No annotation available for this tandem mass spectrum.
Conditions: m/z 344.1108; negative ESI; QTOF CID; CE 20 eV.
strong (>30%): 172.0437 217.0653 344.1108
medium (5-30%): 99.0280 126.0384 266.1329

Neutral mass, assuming [M-H]-: 344.1108 + 1.0073 = 345.1181 Da.
Q: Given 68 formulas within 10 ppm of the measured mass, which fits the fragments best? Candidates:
C14H23N3O3S2 0.0 ppm, 100%
C9H24ClN7OS2 +2.5 ppm, 100%
C14H21ClFN5S -2.7 ppm, 100%
Tied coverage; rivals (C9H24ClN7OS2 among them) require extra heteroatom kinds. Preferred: C14H23N3O3S2, 0.0 ppm, RDBE 5.
Candidate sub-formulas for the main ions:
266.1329 C13H20N3OS-, loss of CH2O2S
217.0653 C8H13N2O3S-, loss of C6H9NS
172.0437 C7H10NO2S-, loss of C7H12N2OS
126.0384 C6H8NS-, loss of C8H14N2O3S
Parts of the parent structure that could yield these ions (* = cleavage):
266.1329 *NCC1CCCC1NC(=O)c1scnc1C(C)C
217.0653 *C(=O)NC1CCCC1CNS(C)(=O)=O
126.0384 *c1scnc1C(C)C
Matched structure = N-[2-(methanesulfonamidomethyl)cyclopentyl]-4-(propan-2-yl)-1,3-thiazole-5-carboxamide, C14H23N3O3S2, C1(CNS(C)(=O)=O)CCCC1NC(=O)c1scnc1C(C)C
